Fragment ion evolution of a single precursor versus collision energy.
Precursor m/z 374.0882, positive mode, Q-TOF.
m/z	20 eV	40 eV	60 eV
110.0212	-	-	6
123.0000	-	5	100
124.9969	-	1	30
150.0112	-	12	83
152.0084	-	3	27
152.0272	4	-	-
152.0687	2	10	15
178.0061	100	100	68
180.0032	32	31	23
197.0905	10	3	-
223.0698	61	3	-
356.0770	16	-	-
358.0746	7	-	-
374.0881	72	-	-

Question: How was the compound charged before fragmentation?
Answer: [M+H]+
Question: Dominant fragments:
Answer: 356.0770 C16H14ClF3N3O+; 152.0687 C6H9F3N+
Question: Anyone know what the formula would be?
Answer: C16H15ClF3N3O2
Question: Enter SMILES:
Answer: O=C(NC1CCCN(CC(F)(F)F)C1=O)c1cc2cc(Cl)ccc2[nH]1
Question: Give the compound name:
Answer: 5-chloro-N-[2-oxo-1-(2,2,2-trifluoroethyl)piperidin-3-yl]-1H-indole-2-carboxamide
